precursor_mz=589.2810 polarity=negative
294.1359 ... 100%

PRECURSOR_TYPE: [2M-H]-. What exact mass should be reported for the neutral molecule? 295.1433. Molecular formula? C16H17N5O. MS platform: Bruker timsTOF Pro 2. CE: 20 eV. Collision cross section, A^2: 233.2.
